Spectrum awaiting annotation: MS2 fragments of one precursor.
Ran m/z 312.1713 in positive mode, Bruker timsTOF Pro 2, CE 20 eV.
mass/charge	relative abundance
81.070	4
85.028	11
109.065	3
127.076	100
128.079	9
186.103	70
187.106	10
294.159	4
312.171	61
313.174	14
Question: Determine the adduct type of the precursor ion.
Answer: [M+H]+
Question: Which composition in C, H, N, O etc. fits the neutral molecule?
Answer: C18H21N3O2
Question: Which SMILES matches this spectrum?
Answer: Cc1ccnc(-c2ccc(NC(=O)CCC3CCCO3)cc2)n1
